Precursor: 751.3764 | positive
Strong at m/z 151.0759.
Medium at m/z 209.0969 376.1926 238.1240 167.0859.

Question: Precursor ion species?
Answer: [2M+H]+
Question: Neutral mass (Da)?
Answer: 375.1834
Question: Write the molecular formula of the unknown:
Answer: C24H25NO3
Question: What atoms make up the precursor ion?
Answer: C48H51N2O6+
Question: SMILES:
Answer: c1ccc(C(CC(=O)NCc2ccc(OC)c(OC)c2)c2ccccc2)cc1
Question: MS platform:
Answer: Bruker timsTOF Pro 2
Question: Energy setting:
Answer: 40 eV
Question: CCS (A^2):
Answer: 279.6
